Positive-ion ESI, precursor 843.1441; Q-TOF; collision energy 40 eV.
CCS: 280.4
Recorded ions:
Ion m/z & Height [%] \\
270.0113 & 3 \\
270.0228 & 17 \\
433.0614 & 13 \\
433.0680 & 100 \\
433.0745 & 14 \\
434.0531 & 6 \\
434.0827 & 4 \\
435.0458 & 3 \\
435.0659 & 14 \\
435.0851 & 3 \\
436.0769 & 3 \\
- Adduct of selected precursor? [2M+Na]+
- Determine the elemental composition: C18H19FN2O4S2
- functional_groups: methoxy; sulfonamide; benzene ring; thiazole; aryl fluoride
- Structure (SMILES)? N(CC(C)c1nc2ccccc2s1)S(=O)(=O)c1cc(OC)c(OC)cc1F
